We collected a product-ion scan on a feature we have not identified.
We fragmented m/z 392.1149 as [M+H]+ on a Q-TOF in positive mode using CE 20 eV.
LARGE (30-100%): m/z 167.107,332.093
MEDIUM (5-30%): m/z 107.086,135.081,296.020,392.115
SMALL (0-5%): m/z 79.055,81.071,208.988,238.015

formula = C17H20F3NO4S
smiles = COC(=O)C1CC2CCCCC2N1S(=O)(=O)c1ccccc1C(F)(F)F
